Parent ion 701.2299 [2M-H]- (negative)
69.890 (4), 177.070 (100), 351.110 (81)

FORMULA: C12H19F2N5O3S
GROUPS: sulfonamide, urea, pyrrolidine, pyrazole
SMILES: CCNS(=O)(=O)C1CCN(C(=O)Nc2cnn(CC(F)F)c2)C1
INSTRUMENT: Bruker timsTOF Pro 2
COLLISION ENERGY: 40 eV
CCS: 255.0
